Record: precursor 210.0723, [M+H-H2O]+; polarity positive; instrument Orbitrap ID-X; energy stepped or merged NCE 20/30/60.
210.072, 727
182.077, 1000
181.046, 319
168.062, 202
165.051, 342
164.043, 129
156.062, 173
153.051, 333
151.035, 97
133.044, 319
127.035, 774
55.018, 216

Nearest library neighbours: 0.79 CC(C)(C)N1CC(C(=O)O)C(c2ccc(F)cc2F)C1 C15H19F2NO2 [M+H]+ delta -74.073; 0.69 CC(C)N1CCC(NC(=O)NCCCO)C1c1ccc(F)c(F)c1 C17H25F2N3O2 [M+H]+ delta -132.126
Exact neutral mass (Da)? 227.0758
Neutral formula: C11H11F2NO2
Suggested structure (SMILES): O=C(O)C1CNCC1c1ccc(F)cc1F
Give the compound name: (3S,4R)-4-(2,4-DIFLUOROPHENYL)PYRROLIDINE-3-CARBOXYLIC ACID
